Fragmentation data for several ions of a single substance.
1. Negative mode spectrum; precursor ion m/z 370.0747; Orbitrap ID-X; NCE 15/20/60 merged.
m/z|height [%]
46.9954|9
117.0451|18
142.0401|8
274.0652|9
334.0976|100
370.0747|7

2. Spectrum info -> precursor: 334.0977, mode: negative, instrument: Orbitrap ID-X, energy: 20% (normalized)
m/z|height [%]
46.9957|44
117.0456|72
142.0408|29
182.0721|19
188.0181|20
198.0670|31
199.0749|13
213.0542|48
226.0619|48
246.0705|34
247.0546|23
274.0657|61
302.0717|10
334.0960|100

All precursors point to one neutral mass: 335.1053 from 370.0747 as [M+Cl]-; 335.1050 from 334.0977 as [M-H]-.
formula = C14H17N5O3S
fragments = from the [M-H]- precursor, 302.0717 C13H12N5O2S-; 46.9957 CH3S-
smiles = COC(=O)C(CCSC)NC(=O)c1ccc(-n2cnnn2)cc1
